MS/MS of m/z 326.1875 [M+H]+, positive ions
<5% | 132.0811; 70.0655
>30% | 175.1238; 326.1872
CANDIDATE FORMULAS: C18H28ClNO2 (-1.9 ppm), C19H23N3O2 (+3.7 ppm), C16H27N3O2S (-6.7 ppm); 26 CHNOPSFCl formulas within 10 ppm
FORMULA: C19H23N3O2
SMILES: C1CN(c2ccccc2)CCN1CC(=O)Nc1ccccc1OC
INSTRUMENT: Bruker timsTOF Pro 2
COLLISION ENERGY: 20 eV
CCS: 183.9
